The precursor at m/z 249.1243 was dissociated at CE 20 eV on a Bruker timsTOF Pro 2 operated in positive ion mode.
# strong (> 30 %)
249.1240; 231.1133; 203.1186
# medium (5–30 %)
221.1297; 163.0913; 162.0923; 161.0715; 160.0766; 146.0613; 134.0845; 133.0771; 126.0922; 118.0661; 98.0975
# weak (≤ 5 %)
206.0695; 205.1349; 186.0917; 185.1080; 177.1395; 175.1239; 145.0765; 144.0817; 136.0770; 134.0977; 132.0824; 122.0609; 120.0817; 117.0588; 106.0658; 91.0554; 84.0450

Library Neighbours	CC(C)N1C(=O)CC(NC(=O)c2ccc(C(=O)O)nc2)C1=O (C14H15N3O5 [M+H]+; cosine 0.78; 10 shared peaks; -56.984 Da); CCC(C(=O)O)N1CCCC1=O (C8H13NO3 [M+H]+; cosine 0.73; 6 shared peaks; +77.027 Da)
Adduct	[M+H]+
Formula	C13H16N2O3
Precursor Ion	C13H17N2O3+
Fragments	231.1133 C13H15N2O2+, 203.1186 C12H15N2O+, 146.0613 C9H8NO+
Neutral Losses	H2O (water) to 231.1133; CH2O2 (formic acid (or H2O + CO)) to 203.1186
Rdbe	7
Smiles	C1CC1N(C(=O)c1ccnc(C(=O)O)c1)C(C)C
